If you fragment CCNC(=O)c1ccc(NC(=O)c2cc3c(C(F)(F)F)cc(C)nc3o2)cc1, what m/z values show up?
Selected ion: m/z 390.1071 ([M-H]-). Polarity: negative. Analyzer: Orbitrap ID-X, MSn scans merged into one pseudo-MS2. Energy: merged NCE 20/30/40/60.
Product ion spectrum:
mass <- c(41.9984, 50.0035, 92.0506, 102.0349, 112.0193, 118.0299, 132.0254, 152.0316, 160.0202, 180.0264, 189.0667, 200.0327, 390.1070)
y <- c(37, 4, 100, 10, 6, 37, 5, 28, 3, 5, 50, 74, 12)
label <- c("CNO-", NA, "C6H6N-", "C7H4N-", "C8H2N-", "C7H4NO-", NA, "C8H4F2N-", "C9H3FNO-", "C9H4F2NO-", "C10H9N2O2-", "C9H5F3NO-", "C19H15F3N3O3-")
